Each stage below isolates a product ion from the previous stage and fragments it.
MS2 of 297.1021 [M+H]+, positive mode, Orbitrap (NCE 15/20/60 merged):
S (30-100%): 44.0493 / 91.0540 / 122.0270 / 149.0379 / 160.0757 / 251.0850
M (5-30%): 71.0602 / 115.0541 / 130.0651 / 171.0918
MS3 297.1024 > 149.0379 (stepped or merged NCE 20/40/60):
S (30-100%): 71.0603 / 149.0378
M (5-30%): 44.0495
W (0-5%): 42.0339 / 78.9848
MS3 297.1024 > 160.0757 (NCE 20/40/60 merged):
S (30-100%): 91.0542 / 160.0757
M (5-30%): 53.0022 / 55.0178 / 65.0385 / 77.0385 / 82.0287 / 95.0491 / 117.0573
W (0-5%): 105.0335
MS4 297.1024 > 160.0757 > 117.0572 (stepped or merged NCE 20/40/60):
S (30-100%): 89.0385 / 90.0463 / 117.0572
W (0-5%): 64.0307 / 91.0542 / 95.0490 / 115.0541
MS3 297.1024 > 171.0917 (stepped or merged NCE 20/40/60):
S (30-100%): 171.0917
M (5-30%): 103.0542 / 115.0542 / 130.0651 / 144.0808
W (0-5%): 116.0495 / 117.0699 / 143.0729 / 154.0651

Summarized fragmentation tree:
C12H17N4O3S+ -(CH6N2O3S)-> C11H11N2+
{"formula": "C12H16N4O3S", "smiles": "c1ccccc1C(O)c1cn(CCNS(C)(=O)=O)nn1"}
